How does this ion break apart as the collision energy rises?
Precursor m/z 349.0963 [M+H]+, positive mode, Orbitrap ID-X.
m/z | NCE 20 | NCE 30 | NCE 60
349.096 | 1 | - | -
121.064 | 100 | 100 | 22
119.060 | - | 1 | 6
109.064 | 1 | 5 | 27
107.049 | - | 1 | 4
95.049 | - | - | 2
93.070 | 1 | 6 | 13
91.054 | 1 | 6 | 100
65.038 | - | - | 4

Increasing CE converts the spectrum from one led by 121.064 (C8H9O+) to one led by 91.054 (C7H7+).
Q: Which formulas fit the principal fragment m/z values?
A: 121.064 C8H9O+; 109.064 C7H9O+; 93.070 C7H9+; 91.054 C7H7+
Q: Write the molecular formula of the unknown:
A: C15H16N4O4S
Q: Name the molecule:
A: 3-methanesulfonyl-5-[(2-methoxyphenyl)methyl]-1-methyl-1H,4H,5H-pyrazolo[3,4-d]pyrimidin-4-one
Q: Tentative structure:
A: COc1ccccc1Cn1cnc2c(c(S(C)(=O)=O)nn2C)c1=O
